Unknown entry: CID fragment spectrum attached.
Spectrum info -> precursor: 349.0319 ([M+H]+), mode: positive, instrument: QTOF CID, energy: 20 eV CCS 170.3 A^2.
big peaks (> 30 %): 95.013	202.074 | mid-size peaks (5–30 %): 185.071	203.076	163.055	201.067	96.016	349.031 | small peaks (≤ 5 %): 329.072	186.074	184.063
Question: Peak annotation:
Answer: 202.074 C11H10N2O2+; 201.067 C11H9N2O2+; 185.071 C11H9N2O+; 95.013 C5H3O2+
Question: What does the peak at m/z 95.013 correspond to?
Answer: C5H3O2+
Question: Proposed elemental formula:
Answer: C15H12N2O4S2
Question: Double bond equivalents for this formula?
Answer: 11
Question: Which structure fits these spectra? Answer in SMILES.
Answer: O=C(Nc1ccccc1NS(=O)(=O)c1cccs1)c1ccoc1
